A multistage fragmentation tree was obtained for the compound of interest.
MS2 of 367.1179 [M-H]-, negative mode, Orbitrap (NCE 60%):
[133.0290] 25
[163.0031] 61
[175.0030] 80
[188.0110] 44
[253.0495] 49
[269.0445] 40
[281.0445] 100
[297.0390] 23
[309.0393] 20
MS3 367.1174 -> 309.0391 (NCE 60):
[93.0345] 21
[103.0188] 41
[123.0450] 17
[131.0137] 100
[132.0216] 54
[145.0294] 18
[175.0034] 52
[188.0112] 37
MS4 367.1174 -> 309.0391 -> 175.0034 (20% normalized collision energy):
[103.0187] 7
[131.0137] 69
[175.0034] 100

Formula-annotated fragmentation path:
C21H19O6- -(C4H10)-> C17H9O6- -(C8H6O2)-> C9H3O4-
Formula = C21H20O6
Class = Phenylpropanoids and polyketides > Flavonoids > Flavones
Smiles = c1(CC=C(C)C)c(O)cc(O)c2c(=O)c(O)c(-c3ccc(OC)cc3)oc12
Name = Icaritin
